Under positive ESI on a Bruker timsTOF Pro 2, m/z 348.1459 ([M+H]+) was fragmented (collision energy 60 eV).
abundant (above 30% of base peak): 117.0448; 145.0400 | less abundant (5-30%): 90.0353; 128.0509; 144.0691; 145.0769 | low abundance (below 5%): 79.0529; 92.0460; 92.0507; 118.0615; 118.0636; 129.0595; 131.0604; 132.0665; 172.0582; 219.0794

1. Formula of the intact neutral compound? C19H17N5O2
2. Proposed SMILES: CNC(=O)Cn1ccc2ccc(NC(=O)c3ccc4[nH]cnc4c3)cc21
